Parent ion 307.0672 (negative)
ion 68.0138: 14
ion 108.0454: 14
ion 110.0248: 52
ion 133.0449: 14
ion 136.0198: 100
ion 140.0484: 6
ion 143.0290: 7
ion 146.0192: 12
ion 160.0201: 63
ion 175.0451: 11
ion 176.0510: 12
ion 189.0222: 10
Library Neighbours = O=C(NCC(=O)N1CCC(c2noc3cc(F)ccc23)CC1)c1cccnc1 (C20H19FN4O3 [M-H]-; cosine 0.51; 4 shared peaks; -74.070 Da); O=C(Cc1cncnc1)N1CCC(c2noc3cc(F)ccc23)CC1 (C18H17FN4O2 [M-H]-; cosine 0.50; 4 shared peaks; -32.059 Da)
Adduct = [M-H]-
Candidate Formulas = C10H14F2N4O3S (-3.2 ppm), C11H20Cl2F2O3 (-4.2 ppm), C15H14ClFN2O2 (+5.5 ppm), C7H15F3N4O4S (-6.9 ppm); 69 CHNOPSFCl formulas within 10 ppm
Formula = C15H14ClFN2O2
Groups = amide, benzene ring, aryl fluoride, aryl chloride
Smiles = CC(NC(=O)c1conc1C1CC1)c1ccc(F)cc1Cl
Instrument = Bruker timsTOF Pro 2
Collision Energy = 60 eV
Ccs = 170.0
